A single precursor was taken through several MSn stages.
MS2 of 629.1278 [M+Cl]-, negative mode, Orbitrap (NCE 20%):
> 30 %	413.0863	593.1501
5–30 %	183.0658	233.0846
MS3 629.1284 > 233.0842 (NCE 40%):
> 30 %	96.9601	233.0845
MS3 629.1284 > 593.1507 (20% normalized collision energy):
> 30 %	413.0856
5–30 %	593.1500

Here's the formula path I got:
C27H30ClO15- -(ClH)-> C27H29O15-
Formula: C27H30O15
Class: Flavonoids / Flavonoid glycosides
Np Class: Shikimates and Phenylpropanoids; Flavonoids; Flavones
Smiles: O=c1cc(-c2ccc(O)cc2)oc2c(C3OC(CO)C(O)C(O)C3O)c(O)c(C3OC(CO)C(O)C(O)C3O)c(O)c12
Name: Vicenin 2
